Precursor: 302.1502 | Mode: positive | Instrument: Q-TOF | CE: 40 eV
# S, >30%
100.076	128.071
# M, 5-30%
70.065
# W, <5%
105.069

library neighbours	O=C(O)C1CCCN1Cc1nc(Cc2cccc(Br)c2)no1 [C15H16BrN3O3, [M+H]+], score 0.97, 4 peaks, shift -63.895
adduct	[M+H]+
candidate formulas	C16H19N3O3 (+0.9 ppm), C14H21F2N3S (+1.7 ppm), C9H25ClN5O2P (-1.7 ppm), C16H19F4N (-8.1 ppm); 31 CHNOPSFCl formulas within 10 ppm
formula	C16H19N3O3
fragments	128.071 C6H10NO2+; 100.076 C5H10NO+; 70.065 C4H8N+
rdbe	9
groups	carboxylic acid; tertiary amine; benzene ring; pyrrolidine
smiles	OC(=O)C1CCCN1Cc1nc(Cc2ccccc2C)no1
